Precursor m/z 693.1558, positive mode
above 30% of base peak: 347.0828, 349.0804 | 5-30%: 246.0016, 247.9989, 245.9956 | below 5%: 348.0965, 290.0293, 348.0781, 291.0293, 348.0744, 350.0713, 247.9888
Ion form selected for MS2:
[2M+H]+
Molecular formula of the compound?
C14H19ClN2O4S
Assigned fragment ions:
347.0828 C14H20ClN2O4S+
Unsaturation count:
6
Any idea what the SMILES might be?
CN(C)S(=O)(=O)c1ccc(Cl)c(C(=O)N2CCOC(C)C2)c1
Instrument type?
Bruker timsTOF Pro 2
Which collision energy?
40 eV
Collision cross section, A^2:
240.5
